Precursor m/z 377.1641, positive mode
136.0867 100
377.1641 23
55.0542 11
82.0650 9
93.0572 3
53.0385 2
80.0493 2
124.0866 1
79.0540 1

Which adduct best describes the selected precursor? [M+H]+. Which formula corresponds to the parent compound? C16H18F2N8O. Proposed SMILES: O=C(Nc1cnn(Cc2nnc3n2CCCC3)c1)c1ccnn1CC(F)F. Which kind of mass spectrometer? Orbitrap ID-X, MSn scans merged into one pseudo-MS2. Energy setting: stepped or merged NCE 20/30/40/45/60.
